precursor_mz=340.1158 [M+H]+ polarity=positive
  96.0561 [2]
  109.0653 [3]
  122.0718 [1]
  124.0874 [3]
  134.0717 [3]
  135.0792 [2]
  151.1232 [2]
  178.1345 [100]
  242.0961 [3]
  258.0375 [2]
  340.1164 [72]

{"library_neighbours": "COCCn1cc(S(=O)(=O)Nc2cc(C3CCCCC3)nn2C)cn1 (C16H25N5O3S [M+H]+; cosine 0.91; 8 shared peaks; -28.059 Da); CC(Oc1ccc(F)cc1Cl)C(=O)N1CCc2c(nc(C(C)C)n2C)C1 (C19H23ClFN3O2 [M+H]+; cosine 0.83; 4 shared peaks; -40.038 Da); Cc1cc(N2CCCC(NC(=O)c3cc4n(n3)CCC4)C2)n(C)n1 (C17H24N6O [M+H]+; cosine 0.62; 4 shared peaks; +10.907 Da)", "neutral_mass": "339.1075", "formula": "C15H21N3O2S2", "groups": "sulfonamide; thiophene; pyrazole", "smiles": "c1(NS(=O)(=O)c2cc(C)cs2)cc(C2CCCCC2)nn1C", "instrument": "Bruker timsTOF Pro 2", "collision_energy": "20/40/60 eV combined", "ccs": "182.5"}
